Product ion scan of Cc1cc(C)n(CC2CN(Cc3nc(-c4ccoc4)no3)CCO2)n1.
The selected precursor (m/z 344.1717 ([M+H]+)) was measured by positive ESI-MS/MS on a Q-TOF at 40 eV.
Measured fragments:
ABUNDANT (>30%) at m/z 112.0766 [C6H10NO+] / 153.1033 [C8H13N2O+] / 208.1452 [C11H18N3O+].
LESS ABUNDANT (5-30%) at m/z 70.0658 [C4H8N+] / 84.0813 [C5H10N+] / 109.0771 [C6H9N2+] / 121.0405 [C6H5N2O+] / 123.0927 [C7H11N2+] / 135.0928 [C8H11N2+] / 137.1087 [C8H13N2+].
LOW ABUNDANCE (<5%) at m/z 82.0656 [C5H8N+] / 94.0659 [C6H8N+] / 151.0874 [C8H11N2O+] / 165.1029 [C9H13N2O+].
